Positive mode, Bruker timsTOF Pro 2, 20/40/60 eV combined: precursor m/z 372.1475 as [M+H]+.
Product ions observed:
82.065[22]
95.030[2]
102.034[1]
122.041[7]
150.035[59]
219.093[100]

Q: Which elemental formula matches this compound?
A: C18H18FN5O3
Q: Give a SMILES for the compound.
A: O=C(NC1CC1)c1noc(C2CCCN2Cc2nc3cc(F)ccc3o2)n1
